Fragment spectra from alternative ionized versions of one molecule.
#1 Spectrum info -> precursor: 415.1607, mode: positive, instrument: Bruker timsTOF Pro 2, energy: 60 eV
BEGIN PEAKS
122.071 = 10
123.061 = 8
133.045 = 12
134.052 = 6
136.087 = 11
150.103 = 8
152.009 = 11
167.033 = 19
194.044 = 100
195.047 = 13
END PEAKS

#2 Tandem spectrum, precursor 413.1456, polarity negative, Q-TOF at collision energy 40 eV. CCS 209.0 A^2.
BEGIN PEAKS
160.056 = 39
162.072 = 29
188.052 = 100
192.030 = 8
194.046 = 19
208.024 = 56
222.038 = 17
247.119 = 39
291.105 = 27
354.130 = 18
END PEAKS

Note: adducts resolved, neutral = 414.1534 from 415.1607 as [M+H]+; 414.1529 from 413.1456 as [M-H]-.
Q: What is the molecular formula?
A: C21H23FN4O2S
Q: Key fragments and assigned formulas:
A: from the [M-H]- precursor, 208.024 C10H7FNOS-; 194.046 C10H9FNS-; 192.030 C10H7FNS-
Q: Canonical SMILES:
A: CCN(CC)c1ccc(NC(=O)Cn2c(-c3ccc(F)cc3)c(C)sc2=O)cn1
